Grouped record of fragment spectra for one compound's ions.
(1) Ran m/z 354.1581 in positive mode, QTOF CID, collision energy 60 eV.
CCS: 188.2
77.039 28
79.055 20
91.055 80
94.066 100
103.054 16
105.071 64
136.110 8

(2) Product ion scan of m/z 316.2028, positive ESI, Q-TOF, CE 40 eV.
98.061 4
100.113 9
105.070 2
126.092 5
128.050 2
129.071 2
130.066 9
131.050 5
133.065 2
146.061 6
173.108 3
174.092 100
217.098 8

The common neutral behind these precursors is 315.1949 from 354.1581 as [M+K]+; 315.1955 from 316.2028 as [M+H]+.
Elemental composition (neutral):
C18H25N3O2
Assigned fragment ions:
from the [M+H]+ precursor, 217.098 C12H13N2O2+, 174.092 C11H12NO+, 146.061 C9H8NO+, 130.066 C9H8N+, 100.113 C6H14N+
Assigned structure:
C=C(C)CN(CC)C(=O)NCCN1CCc2ccccc2C1=O
